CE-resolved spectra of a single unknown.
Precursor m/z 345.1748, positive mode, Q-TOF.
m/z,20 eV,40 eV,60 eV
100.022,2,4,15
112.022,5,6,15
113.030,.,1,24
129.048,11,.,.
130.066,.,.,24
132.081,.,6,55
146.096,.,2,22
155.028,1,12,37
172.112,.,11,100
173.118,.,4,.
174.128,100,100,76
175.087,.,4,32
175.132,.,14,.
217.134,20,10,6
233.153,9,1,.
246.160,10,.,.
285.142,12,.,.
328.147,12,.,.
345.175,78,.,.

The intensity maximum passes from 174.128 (C12H16N+) at low energy to 172.112 (C12H14N+) at high energy.
ADDUCT: [M+H]+
FRAGMENTS: 328.147 C18H22N3OS+; 246.160 C14H20N3O+; 217.134 C13H17N2O+; 175.087 C10H11N2O+; 174.128 C12H16N+; 172.112 C12H14N+; 155.028 C6H7N2OS+; 146.096 C10H12N+
FORMULA: C18H24N4OS
SMILES: Cc1ncc(CNC(=O)NC(C)c2cccc(N3CCCC3)c2)s1
